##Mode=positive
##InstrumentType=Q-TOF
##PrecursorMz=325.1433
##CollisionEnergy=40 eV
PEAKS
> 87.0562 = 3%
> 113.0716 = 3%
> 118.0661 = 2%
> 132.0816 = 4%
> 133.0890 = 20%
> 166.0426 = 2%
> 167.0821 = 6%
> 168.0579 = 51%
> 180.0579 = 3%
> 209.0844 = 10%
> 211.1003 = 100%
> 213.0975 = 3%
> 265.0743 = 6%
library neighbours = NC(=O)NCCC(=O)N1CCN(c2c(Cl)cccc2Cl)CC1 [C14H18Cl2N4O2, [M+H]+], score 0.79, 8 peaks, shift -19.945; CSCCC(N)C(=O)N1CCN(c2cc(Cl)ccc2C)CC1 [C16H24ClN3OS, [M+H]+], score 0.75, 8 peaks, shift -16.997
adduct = [M+H]+
candidate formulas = C15H21ClN4O2 (+2.2 ppm), C8H15F3N10O (-6.8 ppm), C16H24N2OS2 (+9.3 ppm); 49 CHNOPSFCl formulas within 10 ppm
formula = C15H21ClN4O2
fragments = 265.0743 C13H14ClN2O2+; 211.1003 C11H16ClN2+; 209.0844 C11H14ClN2+; 168.0579 C9H11ClN+; 133.0890 C9H11N+
groups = amide; aniline nitrogen; urea; benzene ring; piperazine; aryl chloride
smiles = Cc1c(Cl)cccc1N1CCN(C(=O)C(C)NC(N)=O)CC1
